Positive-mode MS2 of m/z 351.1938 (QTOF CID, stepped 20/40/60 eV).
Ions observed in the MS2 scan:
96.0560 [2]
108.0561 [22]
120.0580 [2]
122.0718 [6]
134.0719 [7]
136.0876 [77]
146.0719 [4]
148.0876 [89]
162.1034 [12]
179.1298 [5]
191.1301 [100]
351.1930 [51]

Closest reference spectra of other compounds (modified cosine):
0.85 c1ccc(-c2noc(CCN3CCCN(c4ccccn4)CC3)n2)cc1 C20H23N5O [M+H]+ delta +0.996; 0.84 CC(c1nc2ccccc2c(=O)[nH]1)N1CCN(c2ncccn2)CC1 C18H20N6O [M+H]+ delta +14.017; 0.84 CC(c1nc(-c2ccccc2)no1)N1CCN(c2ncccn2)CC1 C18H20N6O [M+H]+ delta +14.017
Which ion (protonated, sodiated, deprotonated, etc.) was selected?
[M+H]+
Possible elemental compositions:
C19H22N6O (+2.9 ppm), C13H24F2N6O3 (-3.6 ppm), C21H31ClS (+8.6 ppm); 41 CHNOPSFCl formulas within 10 ppm
Best-fit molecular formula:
C19H22N6O
Precursor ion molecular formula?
C19H23N6O+
2D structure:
c1ccc(-c2noc(CCN3CCCN(c4cccnn4)CC3)n2)cc1
